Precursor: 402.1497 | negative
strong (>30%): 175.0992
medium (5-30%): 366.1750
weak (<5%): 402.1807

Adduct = [M+Cl]-
Candidate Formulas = C16H27F2NO6 (-0.9 ppm), C20H22FN5O (-1.5 ppm), C14H30ClN5O2S (-1.6 ppm), C16H31Cl2N3O2 (+2.6 ppm); 24 CHNOPSFCl formulas within 5 ppm
Formula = C20H22FN5O
Neutral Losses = ClH (hydrogen chloride) to 366.1750
Smiles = CC(C)c1nnc2ccc(NC(=O)NC3CC(c4cccc(F)c4)C3)cn12
Instrument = Orbitrap ID-X
Collision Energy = 30% (normalized)
